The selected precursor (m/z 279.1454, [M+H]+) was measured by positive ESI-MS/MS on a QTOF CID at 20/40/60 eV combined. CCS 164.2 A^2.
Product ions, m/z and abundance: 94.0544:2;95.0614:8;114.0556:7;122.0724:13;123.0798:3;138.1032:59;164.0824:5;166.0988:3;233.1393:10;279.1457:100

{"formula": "C13H18N4O3", "fragments": "233.1393 C12H17N4O+, 138.1032 C7H12N3+, 122.0724 C6H8N3+", "smiles": "c1c(NC(=O)C2CCC(C(=O)O)N2)cncc1N(C)C"}
